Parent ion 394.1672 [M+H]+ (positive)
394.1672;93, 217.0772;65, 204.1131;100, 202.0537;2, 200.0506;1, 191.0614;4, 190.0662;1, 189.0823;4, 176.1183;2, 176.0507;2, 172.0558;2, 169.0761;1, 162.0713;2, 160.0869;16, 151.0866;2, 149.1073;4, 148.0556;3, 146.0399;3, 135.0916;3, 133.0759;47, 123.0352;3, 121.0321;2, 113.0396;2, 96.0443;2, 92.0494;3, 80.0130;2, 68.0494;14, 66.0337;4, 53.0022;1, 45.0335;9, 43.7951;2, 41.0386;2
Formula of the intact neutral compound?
C21H20FN5O2
Q: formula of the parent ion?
C21H21FN5O2+
Major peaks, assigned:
217.0772 C12H10FN2O+, 204.1131 C11H14N3O+, 189.0823 C11H10FN2+, 160.0869 C9H10N3+, 133.0759 C8H9N2+
Note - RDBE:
14
Connectivity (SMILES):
Cc1cc(C(=O)NCCn2nc(-c3ccc(F)cc3)ccc2=O)nc(C2CC2)n1
Which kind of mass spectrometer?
Orbitrap ID-X, MSn scans merged into one pseudo-MS2
CE:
stepped or merged NCE 20/30/40/60
